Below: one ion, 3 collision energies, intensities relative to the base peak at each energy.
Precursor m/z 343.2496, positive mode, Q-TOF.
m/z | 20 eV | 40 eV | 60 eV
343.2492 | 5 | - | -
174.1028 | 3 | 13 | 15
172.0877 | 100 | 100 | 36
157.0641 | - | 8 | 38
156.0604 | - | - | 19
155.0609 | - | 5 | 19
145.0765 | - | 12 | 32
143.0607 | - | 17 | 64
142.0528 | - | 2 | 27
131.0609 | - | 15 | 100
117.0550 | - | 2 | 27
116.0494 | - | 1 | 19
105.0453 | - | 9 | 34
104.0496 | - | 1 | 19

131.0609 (C8H7N2+) becomes the base peak at high energy, while 172.0877 (C10H10N3+) holds that role at low energy.
Q: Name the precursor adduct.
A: [M+H]+
Q: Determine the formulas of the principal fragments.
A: 174.1028 C10H12N3+, 172.0877 C10H10N3+, 155.0609 C10H7N2+, 145.0765 C9H9N2+, 143.0607 C9H7N2+, 142.0528 C9H6N2+, 131.0609 C8H7N2+, 105.0453 C6H5N2+
Q: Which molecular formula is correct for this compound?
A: C20H30N4O
Q: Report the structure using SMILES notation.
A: CCC(CC)C1CC(NCc2cn(C)nc2-c2cccnc2)CCO1
Q: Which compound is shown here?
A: N-{[1-methyl-3-(pyridin-3-yl)-1H-pyrazol-4-yl]methyl}-2-(pentan-3-yl)oxan-4-amine
